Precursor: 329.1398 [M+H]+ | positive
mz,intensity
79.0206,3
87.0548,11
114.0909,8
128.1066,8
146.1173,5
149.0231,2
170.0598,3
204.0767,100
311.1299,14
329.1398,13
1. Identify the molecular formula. C20H16N4O
2. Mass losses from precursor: H2O (water) to 311.1299
3. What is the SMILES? Cc1ccc(-n2cnc(C(=O)Nc3ccc4ccccc4c3)n2)cc1
4. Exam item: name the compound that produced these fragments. 1-(4-methylphenyl)-N-(2-naphthyl)-1H-1,2,4-triazole-3-carboxamide
5. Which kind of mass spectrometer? Orbitrap ID-X
6. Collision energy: 30% (normalized)
